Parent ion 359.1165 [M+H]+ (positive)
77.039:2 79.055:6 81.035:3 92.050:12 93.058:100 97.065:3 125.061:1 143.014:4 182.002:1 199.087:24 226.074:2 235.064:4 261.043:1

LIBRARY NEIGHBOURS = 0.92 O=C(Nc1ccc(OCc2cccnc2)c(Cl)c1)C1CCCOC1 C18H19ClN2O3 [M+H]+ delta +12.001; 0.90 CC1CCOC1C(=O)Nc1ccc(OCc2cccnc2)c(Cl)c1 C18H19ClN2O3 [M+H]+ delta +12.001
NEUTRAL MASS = 358.1084
CANDIDATE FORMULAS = C19H19ClN2O3 (+2.2 ppm), C9H20ClFN8O2S (-2.9 ppm), C14H25ClFO5P (-5.6 ppm), C12H24FN2O5PS (-9.9 ppm); 106 CHNOPSFCl formulas within 10 ppm
FORMULA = C19H19ClN2O3
FRAGMENTS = 235.064 C12H12ClN2O+; 199.087 C12H11N2O+; 93.058 C6H7N+; 92.050 C6H6N+; 79.055 C6H7+
RDBE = 11
SMILES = O=C(Nc1ccc(OCc2cccnc2)c(Cl)c1)C1CC2CCC1O2
INSTRUMENT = Bruker timsTOF Pro 2
COLLISION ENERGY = 40 eV
CCS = 178.0
